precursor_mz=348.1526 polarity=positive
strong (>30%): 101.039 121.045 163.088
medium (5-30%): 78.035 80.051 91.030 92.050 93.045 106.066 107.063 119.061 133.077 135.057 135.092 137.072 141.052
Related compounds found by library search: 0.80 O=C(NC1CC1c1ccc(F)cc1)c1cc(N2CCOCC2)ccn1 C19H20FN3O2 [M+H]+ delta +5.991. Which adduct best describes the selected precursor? [M+H]+. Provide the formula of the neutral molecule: C18H19F2N3O2. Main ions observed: 141.052 C8H7F2+; 135.092 C8H11N2+; 121.045 C8H6F+; 101.039 C8H5+; 93.045 C5H5N2+. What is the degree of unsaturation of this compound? 10. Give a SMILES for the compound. O=C(NCCc1cc(F)ccc1F)c1cc(N2CCOCC2)ccn1. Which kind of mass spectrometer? Bruker timsTOF Pro 2. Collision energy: 60 eV. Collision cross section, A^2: 179.1.
